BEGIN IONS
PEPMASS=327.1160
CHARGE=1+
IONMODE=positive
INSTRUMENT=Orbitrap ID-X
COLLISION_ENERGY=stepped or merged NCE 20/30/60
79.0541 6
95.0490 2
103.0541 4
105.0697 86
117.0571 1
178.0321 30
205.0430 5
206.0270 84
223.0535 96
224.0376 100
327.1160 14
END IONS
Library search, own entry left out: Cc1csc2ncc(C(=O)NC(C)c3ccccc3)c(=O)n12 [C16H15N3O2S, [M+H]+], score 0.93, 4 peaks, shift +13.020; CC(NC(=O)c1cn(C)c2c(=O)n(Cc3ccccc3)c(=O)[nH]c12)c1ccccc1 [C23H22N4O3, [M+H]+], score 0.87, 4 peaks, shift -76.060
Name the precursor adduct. [M+H]+
Calc. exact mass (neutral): 326.1089
What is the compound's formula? C18H18N2O2S
Precursor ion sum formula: C18H19N2O2S+
Propose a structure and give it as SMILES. Cc1sc2ccn(C)c(=O)c2c1C(=O)NC(C)c1ccccc1
Identify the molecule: 2,5-DIMETHYL-4-OXO-N-(1-PHENYLETHYL)-4H,5H-THIENO[3,2-C]PYRIDINE-3-CARBOXAMIDE
